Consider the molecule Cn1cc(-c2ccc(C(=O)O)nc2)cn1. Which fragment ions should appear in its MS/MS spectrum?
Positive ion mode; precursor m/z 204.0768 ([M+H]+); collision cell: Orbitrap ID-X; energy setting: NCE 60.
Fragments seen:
strong (>30%): 63.0228 [C5H3+] 90.0337 [C6H4N+] 95.0490 104.0493 131.0603 158.0712 [C9H8N3+]
medium (5-30%): 77.0384 96.0443 [C5H6NO+] 103.0541 105.0446 108.0443 [C6H6NO+] 117.0447 118.0525 143.0478 [C8H5N3+] 157.0634 [C9H7N3+] 176.0819 [C9H10N3O+]
